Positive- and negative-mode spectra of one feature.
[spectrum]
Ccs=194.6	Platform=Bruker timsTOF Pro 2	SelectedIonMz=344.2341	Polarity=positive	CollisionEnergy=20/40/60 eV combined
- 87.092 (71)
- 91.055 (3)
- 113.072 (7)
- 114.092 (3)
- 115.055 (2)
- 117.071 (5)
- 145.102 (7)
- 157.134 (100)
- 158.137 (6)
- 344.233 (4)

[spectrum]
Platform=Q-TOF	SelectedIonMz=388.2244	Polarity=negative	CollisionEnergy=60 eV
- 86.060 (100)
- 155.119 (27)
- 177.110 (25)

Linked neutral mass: 343.2268 from 344.2341 as [M+H]+; 343.2262 from 388.2244 as [M+HCOO]-
Q: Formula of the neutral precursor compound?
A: C20H29N3O2
Q: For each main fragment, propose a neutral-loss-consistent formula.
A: from the [M+HCOO]- precursor, 155.119 C8H15N2O-, 86.060 C4H8NO-
Q: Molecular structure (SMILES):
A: CC(C)C(=O)N1CCN(C(=O)NC2CC(C)(c3ccccc3)C2)CC1
